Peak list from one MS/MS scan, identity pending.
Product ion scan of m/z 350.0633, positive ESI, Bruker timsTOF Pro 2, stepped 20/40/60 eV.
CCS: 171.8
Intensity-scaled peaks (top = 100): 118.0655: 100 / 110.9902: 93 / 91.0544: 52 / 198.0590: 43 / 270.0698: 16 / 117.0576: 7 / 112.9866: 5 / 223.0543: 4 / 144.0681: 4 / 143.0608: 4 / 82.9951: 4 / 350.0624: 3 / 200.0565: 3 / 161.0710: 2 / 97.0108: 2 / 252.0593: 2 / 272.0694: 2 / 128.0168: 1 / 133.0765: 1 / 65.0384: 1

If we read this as [M+H]+, the neutral should be 350.0633 - 1.0073 = 349.0560 Da.
The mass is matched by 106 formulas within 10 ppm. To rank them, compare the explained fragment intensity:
C8H12F4N5O4P -0.8 ppm, 100%
C13H9F2N7OS +0.8 ppm, 100%
C15H13ClFN5S -1.1 ppm, 100%
C15H15N3O3S2 +1.5 ppm, 98%
Spectrum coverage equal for C15H15N3O3S2 and C8H12F4N5O4P. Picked C15H15N3O3S2, +1.5 ppm, RDBE 10.
Interpreting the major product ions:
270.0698 C14H12N3OS+, loss of CH4O2S
198.0590 C9H12NO2S+, loss of C6H4N2OS
118.0655 C8H8N+, loss of C7H8N2O3S2
117.0576 C8H7N+, loss of C7H9N2O3S2
91.0544 C7H7+, loss of C8H9N3O3S2; benzyl/tropylium
82.9951 C4H3S+, loss of C11H13N3O3S
Substructures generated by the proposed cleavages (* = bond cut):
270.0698 *Cc1ccccc1NCc1noc(-c2cccs2)n1
198.0590 *CNc1ccccc1CS(C)(=O)=O
118.0655 *CNc1ccccc1C*
117.0576 *CNc1ccccc1C*
Taken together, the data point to CS(=O)(=O)Cc1ccccc1NCc1noc(-c2cccs2)n1 (C15H15N3O3S2).
